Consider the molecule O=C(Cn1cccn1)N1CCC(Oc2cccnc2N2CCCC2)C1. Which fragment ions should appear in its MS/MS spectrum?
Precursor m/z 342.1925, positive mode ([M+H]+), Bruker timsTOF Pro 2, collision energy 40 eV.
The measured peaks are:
- (70.0650 | 44) C4H8N+
- (81.0450 | 150) C4H5N2+
- (82.0651 | 23) C5H8N+
- (111.0546 | 22) C5H7N2O+
- (122.0603 | 22) C7H8NO+
- (123.0556 | 214) C6H7N2O+
- (138.0670 | 47) C6H8N3O+
- (163.0870 | 142) C9H11N2O+
- (165.1029 | 1000) C9H13N2O+
- (178.0982 | 71) C9H12N3O+
- (234.1611 | 28) C13H20N3O+
- (342.1912 | 52) C18H24N5O2+
Ion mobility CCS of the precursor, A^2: 169.2
